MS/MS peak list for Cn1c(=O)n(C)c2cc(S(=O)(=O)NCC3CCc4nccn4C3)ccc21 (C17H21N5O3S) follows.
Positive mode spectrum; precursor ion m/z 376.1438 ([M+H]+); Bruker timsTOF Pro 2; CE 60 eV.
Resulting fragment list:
82.0527 13 C4H6N2+
95.0609 27 C5H7N2+
96.0684 17 C5H8N2+
107.0607 10 C6H7N2+
121.0766 100 C7H9N2+
133.0765 15 C8H9N2+
161.0715 37 C9H9N2O+
177.0660 11
